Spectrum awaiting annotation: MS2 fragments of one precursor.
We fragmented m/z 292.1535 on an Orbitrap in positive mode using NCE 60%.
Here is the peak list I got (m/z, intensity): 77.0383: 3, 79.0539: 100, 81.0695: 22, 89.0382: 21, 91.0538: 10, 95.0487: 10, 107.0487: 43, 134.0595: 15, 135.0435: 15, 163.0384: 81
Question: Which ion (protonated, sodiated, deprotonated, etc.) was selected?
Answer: [M+H]+
Question: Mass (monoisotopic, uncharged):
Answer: 291.1471
Question: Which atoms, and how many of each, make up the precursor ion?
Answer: C16H22NO4+
Question: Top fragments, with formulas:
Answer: 163.0384 C9H7O3+; 107.0487 C7H7O+; 89.0382 C7H5+; 81.0695 C6H9+; 79.0539 C6H7+
Question: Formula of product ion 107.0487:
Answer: C7H7O+
Question: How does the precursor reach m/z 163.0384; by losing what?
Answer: C7H15NO
Question: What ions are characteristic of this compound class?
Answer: 91.0538 = benzyl/tropylium, 77.0383 = phenyl
Question: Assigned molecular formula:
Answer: C16H21NO4
Question: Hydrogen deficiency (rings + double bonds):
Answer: 7
Question: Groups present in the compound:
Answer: carboxylic acid, amide, methoxy, benzene ring
Question: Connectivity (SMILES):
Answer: COC1CCCCC1NC(=O)c1cccc(CC(=O)O)c1
